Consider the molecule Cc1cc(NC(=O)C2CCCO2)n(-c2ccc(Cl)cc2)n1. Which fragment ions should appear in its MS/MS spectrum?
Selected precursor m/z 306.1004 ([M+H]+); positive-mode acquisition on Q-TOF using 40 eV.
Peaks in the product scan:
strong (>30%): 132.0688 208.0642 [C10H11ClN3+]
medium (5-30%): 71.0492 [C4H7O+] 140.0265 167.0376 168.0349 173.0951 234.0439 [C11H9ClN3O+]
weak (<5%): 131.0650 156.0689 [C10H8N2+]
